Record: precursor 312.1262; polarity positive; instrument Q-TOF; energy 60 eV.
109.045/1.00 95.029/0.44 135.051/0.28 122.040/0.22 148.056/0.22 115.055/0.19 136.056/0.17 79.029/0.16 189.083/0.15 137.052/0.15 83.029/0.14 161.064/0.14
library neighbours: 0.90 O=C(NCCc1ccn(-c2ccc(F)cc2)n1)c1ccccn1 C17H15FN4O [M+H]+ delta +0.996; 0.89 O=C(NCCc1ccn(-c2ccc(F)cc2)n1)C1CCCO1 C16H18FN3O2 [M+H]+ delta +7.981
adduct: [M+H]+
neutral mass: 311.1182
candidate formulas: C13H23F2NOS2 (0.0 ppm), C13H15F2N5O2 (-1.5 ppm), C16H14FN5O (+2.2 ppm), C12H22FNO5S (-4.3 ppm), C10H19ClFN5O3 (+9.3 ppm); 36 CHNOPSFCl formulas within 10 ppm
formula: C16H14FN5O
fragments: 109.045 C7H6F+; 95.029 C6H4F+; 79.029 C4H3N2+
diagnostic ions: 109.045 = fluorobenzyl
rdbe: 12
smiles: O=C(NCCc1ccn(-c2ccc(F)cc2)n1)c1cnccn1
